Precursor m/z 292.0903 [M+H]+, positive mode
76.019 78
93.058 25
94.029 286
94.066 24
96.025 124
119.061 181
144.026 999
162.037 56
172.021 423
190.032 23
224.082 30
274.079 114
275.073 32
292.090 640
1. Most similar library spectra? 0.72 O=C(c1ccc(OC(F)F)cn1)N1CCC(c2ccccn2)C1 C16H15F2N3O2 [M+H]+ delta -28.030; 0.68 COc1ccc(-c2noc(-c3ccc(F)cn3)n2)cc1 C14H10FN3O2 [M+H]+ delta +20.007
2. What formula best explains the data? C14H11F2N3O2
3. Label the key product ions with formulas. 274.079 C14H10F2N3O+, 172.021 C7H4F2NO2+, 144.026 C6H4F2NO+
4. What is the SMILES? O=C(c1ccc(OC(F)F)cn1)N1Cc2cccnc2C1
5. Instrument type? Bruker timsTOF Pro 2
6. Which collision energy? stepped 20/40/60 eV
7. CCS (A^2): 169.4
